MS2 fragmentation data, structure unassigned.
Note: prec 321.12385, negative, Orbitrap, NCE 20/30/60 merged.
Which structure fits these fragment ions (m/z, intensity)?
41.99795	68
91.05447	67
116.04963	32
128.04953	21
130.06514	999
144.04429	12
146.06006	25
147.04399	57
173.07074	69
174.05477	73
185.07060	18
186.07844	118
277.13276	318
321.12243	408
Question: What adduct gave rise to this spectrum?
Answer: [M-H]-
Question: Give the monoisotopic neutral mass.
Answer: 322.1317
Question: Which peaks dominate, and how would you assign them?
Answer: 277.13276 C18H17N2O-, 186.07844 C11H10N2O-, 174.05477 C10H8NO2-, 173.07074 C10H9N2O-, 130.06514 C9H8N-
Question: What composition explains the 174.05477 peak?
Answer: C10H8NO2-
Question: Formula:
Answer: C19H18N2O3
Question: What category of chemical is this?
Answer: Carboxylic acids and derivatives
Question: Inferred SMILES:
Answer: Cn1c(C(=O)NC(Cc2ccccc2)C(=O)O)cc2ccccc21
Question: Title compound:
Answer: EiM08-36801
